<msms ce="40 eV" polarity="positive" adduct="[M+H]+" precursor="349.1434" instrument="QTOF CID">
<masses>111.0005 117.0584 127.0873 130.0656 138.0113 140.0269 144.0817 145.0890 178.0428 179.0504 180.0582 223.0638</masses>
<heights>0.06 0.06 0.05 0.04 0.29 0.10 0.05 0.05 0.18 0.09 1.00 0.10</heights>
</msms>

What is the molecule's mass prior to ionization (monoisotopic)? 348.1353
Which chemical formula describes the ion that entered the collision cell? C17H22ClN4O2+
What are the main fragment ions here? 223.0638 C11H12ClN2O+, 180.0582 C10H11ClN+, 178.0428 C10H9ClN+, 145.0890 C10H11N+, 140.0269 C7H7ClN+, 138.0113 C7H5ClN+, 117.0584 C8H7N+, 111.0005 C6H4Cl+
Write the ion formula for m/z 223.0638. C11H12ClN2O+
Single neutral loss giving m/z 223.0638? C6H10N2O
Neutral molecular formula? C17H21ClN4O2
What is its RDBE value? 9
Annotated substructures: amide; tertiary amine; aniline nitrogen; benzene ring; pyrrolidine; aryl chloride
Which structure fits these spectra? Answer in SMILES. CN(C)Cc1cc(C(=O)NC2CCN(c3ccc(Cl)cc3)C2)no1
Give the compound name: N-[1-(4-chlorophenyl)pyrrolidin-3-yl]-5-[(dimethylamino)methyl]-1,2-oxazole-3-carboxamide
